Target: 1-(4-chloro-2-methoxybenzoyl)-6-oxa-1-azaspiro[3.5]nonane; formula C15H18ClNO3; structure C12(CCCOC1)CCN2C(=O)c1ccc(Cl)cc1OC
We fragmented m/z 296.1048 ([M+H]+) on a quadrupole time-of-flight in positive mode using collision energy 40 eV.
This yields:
Big peaks [> 30 %]: 169.0060 [C8H6ClO2+]. Mid-size peaks [5–30 %]: 111.0005 [C6H4Cl+] 125.9877 [C6H3ClO+]. Small peaks [≤ 5 %]: 153.9821 [C7H3ClO2+].
